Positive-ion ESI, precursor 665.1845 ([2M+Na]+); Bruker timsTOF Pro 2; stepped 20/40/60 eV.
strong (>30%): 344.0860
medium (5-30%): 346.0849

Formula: C15H19N3OS2. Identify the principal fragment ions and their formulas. 344.0860 C15H19N3NaOS2+.
